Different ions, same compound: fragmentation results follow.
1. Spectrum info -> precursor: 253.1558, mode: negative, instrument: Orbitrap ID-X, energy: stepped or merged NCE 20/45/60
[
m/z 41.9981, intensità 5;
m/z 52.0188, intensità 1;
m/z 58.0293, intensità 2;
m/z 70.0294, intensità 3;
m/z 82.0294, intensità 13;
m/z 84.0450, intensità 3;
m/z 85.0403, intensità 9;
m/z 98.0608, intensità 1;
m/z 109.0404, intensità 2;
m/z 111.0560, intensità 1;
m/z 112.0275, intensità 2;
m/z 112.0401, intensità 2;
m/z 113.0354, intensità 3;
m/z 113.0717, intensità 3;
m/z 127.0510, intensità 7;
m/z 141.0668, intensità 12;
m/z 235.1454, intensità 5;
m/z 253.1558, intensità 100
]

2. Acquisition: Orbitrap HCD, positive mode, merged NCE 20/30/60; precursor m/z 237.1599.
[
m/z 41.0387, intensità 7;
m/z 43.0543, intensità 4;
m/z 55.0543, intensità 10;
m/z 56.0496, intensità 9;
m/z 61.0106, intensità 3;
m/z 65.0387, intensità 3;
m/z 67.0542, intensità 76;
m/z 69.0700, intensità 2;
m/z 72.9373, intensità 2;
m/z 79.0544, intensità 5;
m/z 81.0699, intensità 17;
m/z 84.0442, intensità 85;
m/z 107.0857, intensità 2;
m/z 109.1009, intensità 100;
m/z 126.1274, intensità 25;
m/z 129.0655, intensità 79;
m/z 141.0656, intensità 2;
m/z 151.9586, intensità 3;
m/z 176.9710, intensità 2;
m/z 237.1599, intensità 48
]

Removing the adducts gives 254.1631 from 253.1558 as [M-H]-; 254.1632 from 237.1599 as [M+H-H2O]+.
Question: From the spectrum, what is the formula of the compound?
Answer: C13H22N2O3
Question: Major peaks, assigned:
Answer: from the [M+H-H2O]+ precursor, 129.0655 C5H9N2O2+; 126.1274 C8H16N+; 109.1009 C8H13+; 84.0442 C4H6NO+; 67.0542 C5H7+
Question: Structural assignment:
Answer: CC1CCCC(O)(CNC(=O)C2CCC(=O)N2)C1
